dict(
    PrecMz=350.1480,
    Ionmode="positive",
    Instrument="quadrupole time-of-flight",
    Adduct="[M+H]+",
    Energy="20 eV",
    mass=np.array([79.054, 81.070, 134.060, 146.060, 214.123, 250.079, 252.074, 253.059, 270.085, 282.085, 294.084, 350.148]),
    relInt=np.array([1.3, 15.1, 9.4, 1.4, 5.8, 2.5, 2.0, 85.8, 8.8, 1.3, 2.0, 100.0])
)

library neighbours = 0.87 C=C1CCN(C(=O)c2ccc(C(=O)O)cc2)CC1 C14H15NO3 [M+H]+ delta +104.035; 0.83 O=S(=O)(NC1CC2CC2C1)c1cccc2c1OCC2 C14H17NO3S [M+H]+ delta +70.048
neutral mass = 349.1402
formula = C18H18F3N3O
fragments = 270.085 C12H11F3N3O+, 253.059 C12H8F3N2O+, 214.123 C14H16NO+, 134.060 C8H8NO+, 81.070 C6H9+
smiles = c1(Cn2ccc(C(F)(F)F)n2)ccc(C(=O)N2CC3CC2(C)C3)cc1
